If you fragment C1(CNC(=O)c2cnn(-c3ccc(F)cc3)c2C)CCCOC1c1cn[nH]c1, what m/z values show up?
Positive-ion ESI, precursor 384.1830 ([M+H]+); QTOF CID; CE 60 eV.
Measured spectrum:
[80.050]=10.5  [81.045]=34.0[C4H5N2+]  [94.066]=21.1  [95.030]=8.1[C6H4F+]  [107.061]=11.5[C6H7N2+]  [121.077]=15.2  [134.041]=10.3  [135.092]=6.2  [136.057]=44.4  [148.057]=26.7  [151.067]=7.4  [153.103]=12.5  [174.058]=6.3  [175.067]=16.1[C10H8FN2+]  [176.051]=6.7  [203.062]=100.0[C11H8FN2O+]
